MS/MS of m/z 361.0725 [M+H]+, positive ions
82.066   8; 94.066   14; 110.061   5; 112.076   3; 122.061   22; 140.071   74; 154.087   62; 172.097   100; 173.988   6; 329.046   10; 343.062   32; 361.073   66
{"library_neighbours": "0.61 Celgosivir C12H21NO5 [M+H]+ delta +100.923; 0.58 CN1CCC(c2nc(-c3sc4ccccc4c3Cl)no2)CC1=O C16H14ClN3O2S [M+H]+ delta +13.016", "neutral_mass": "360.0644", "formula": "C15H18Cl2N2O4", "precursor_ion": "C15H19Cl2N2O4+", "smiles": "COC(=O)C1CC(O)CN(CC(=O)Nc2cc(Cl)ccc2Cl)C1", "instrument": "Bruker timsTOF Pro 2", "collision_energy": "20/40/60 eV combined", "ccs": "185.3"}
